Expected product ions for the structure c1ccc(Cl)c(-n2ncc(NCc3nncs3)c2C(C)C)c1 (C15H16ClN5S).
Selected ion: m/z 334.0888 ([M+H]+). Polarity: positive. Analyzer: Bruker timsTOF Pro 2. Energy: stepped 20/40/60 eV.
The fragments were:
m/z: 334.089 abundance: 100
m/z: 248.095 abundance: 82
m/z: 220.067 abundance: 11
m/z: 219.069 abundance: 16
m/z: 206.050 abundance: 10
m/z: 198.103 abundance: 24
m/z: 183.085 abundance: 12
m/z: 180.058 abundance: 18
m/z: 171.092 abundance: 12
m/z: 152.027 abundance: 14
m/z: 138.011 abundance: 49
m/z: 121.077 abundance: 14
m/z: 111.000 abundance: 23
m/z: 94.066 abundance: 18
CCS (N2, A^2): 174.6
